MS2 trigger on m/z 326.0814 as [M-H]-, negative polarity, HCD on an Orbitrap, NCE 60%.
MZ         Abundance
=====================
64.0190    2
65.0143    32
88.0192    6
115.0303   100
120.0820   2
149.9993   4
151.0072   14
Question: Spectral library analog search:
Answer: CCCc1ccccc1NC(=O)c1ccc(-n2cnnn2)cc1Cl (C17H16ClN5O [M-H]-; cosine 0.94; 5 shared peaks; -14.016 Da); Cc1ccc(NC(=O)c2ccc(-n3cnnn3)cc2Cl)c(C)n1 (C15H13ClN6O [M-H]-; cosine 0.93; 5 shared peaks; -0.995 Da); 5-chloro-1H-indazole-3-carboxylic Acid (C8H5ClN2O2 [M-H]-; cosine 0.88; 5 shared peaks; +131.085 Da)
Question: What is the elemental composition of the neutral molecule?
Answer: C16H14ClN5O
Question: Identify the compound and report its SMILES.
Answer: Cc1cc(C)cc(NC(=O)c2ccc(-n3cnnn3)cc2Cl)c1
